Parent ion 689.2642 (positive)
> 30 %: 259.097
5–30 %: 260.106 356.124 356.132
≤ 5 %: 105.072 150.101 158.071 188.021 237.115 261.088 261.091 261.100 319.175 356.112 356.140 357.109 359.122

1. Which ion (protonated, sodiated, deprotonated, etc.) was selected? [2M+Na]+
2. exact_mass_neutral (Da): 333.1372
3. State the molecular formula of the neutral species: C14H19N7OS
4. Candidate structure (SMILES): c1(C)c(CCCC)c(C)nc2nc(SCc3nc(=O)[nH][nH]3)nn12
5. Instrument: Bruker timsTOF Pro 2
6. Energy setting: 60 eV
7. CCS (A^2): 251.4
